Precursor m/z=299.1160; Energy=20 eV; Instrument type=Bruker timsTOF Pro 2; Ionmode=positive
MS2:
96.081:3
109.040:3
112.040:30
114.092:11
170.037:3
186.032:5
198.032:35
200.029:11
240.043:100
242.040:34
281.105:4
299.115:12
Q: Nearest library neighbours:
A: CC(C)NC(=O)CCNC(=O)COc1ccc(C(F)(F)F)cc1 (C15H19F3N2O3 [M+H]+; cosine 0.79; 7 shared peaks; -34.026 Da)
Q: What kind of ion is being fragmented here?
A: [M+H]+
Q: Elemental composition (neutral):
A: C14H19ClN2O3
Q: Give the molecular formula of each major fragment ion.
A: 240.043 C11H11ClNO3+, 198.032 C9H9ClNO2+, 112.040 C5H6NO2+
Q: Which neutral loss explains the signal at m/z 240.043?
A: C3H9N
Q: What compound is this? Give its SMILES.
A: CCCNC(=O)CCNC(=O)COc1ccc(Cl)cc1
